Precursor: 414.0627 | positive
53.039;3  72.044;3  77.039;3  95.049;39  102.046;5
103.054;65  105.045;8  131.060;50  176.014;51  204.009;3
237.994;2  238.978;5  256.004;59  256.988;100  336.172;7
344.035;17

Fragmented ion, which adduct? [M+H]+. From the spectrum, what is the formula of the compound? C18H13Cl2N7O. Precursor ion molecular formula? C18H14Cl2N7O+. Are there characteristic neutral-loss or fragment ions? 77.039 = phenyl. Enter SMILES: O=C(NC(c1ccccc1)c1nn[nH]n1)c1ccn(-c2ccc(Cl)cc2Cl)n1. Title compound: rel-1-(2,4-dichlorophenyl)-N-[(R)-phenyl(1H-1,2,3,4-tetrazol-5-yl)methyl]-1H-pyrazole-3-carboxamide. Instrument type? Orbitrap ID-X. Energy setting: NCE 15/20/60 merged.
